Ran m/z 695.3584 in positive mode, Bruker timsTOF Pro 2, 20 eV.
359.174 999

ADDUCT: [2M+Na]+
FORMULA: C21H24N2O2
FRAGMENTS: 359.174 C21H24N2NaO2+
